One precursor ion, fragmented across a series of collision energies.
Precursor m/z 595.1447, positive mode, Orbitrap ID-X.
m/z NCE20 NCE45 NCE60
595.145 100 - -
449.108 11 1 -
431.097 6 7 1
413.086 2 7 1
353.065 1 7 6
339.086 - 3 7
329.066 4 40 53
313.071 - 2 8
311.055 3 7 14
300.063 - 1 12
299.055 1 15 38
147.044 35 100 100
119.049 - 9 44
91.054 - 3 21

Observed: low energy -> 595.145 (C30H27O13+) base peak; high energy -> 147.044 (C9H7O2+) base peak.
- Ionization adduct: [M+H]+
- Identify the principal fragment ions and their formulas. 449.108 C21H21O11+; 329.066 C17H13O7+; 311.055 C17H11O6+; 300.063 C16H12O6+; 299.055 C16H11O6+; 147.044 C9H7O2+; 119.049 C8H7O+; 91.054 C7H7+
- Molecular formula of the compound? C30H26O13
- Natural-product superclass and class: Shikimates and Phenylpropanoids / Flavonoids / Flavones
- What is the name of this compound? Orientin-2''-O-p-trans-coumarate
- Suggested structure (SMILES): O=C(C=Cc1ccc(O)cc1)OC1C(c2c(O)cc(O)c3c(=O)cc(-c4ccc(O)c(O)c4)oc23)OC(CO)C(O)C1O
- Natural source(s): Trigonella foenum-graecum
